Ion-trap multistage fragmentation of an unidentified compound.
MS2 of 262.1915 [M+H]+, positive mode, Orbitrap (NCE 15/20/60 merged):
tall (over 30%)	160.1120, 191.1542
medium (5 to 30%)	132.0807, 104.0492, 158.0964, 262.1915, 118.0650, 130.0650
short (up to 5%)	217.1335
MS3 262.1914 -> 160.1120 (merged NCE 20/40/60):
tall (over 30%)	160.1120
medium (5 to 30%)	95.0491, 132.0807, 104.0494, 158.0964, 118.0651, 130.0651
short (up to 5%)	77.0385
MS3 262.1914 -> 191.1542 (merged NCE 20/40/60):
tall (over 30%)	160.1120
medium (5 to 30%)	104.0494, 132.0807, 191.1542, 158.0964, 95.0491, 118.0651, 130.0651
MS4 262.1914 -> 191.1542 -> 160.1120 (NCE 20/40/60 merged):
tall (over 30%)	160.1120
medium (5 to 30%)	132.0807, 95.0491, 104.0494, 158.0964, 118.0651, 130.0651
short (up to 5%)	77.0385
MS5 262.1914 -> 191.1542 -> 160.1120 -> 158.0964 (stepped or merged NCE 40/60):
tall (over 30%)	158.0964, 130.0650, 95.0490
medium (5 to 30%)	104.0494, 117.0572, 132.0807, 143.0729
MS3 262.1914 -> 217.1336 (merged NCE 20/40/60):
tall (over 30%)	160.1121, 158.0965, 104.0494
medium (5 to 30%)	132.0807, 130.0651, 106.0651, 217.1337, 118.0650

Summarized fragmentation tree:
C15H24N3O+ -(C4H10N2O)-> C11H14N+
C15H24N3O+ -(C3H5NO)-> C12H19N2+ -(CH5N)-> C11H14N+ -(H2)-> C11H12N+
C15H24N3O+ -(C2H7N)-> C13H17N2O+
Top-ranked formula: C15H23N3O. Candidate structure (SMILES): CCNC(=O)N(C)C1CCCN(c2ccccc2)C1.
